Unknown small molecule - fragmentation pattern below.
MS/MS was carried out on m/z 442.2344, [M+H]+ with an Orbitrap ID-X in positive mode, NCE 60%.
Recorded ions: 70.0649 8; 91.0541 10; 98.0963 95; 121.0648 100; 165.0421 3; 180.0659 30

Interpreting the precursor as [M+H]+ gives M = 442.2344 - 1.0073, i.e. 441.2271 Da.
Mass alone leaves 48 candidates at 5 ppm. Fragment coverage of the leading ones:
C17H31N9O3S +0.2 ppm, 100%
C21H32FN3O6 -0.9 ppm, 100%
C24H31N3O5 +1.7 ppm, 100%
C22H36NO6P -2.0 ppm, 100%
C23H36ClNO5 -2.4 ppm, 100%
Equal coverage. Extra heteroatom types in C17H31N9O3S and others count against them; C24H31N3O5 stands (+1.7 ppm, RDBE 11).
Product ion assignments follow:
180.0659 C9H10NO3+, loss of C15H22N2O2
121.0648 C8H9O+, loss of C16H23N3O4
98.0963 C6H12N+, loss of C18H20N2O5
91.0541 C7H7+, loss of C17H25N3O5; benzyl/tropylium
70.0649 C4H8N+, loss of C20H24N2O5
Output: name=N1-(3,5-DIMETHOXYPHENYL)-N3-[(3-METHOXYPHENYL)METHYL]-3-METHYLPIPERIDINE-1,3-DICARBOXAMIDE; formula=C24H31N3O5; smiles=COc1cccc(CNC(=O)C2(C)CCCN(C(=O)Nc3cc(OC)cc(OC)c3)C2)c1
